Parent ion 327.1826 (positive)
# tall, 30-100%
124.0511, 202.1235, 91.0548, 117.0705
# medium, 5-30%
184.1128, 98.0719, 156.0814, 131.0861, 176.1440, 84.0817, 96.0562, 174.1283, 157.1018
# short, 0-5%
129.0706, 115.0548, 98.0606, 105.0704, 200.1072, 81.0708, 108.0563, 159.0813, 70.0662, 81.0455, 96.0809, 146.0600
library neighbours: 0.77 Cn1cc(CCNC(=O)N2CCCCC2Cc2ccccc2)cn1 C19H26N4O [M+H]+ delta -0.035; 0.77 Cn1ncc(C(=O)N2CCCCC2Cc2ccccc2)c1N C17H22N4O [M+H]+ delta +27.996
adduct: [M+H]+
candidate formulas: C12H28Cl2N6 (+0.2 ppm), C14H30O6S (-3.0 ppm), C18H22N4O2 (+3.2 ppm), C15H26ClF3N2 (+5.1 ppm); 32 CHNOPSFCl formulas within 10 ppm
formula: C18H22N4O2
fragments: 202.1235 C13H16NO+; 184.1128 C13H14N+; 156.0814 C11H10N+; 131.0861 C10H11+; 124.0511 C5H6N3O+; 117.0705 C9H9+; 98.0719 C4H8N3+; 91.0548 C7H7+
smiles: Cn1ccc(NC(=O)C(=O)N2CCCCC2Cc2ccccc2)n1
instrument: Bruker timsTOF Pro 2
collision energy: 40 eV
ccs: 174.7
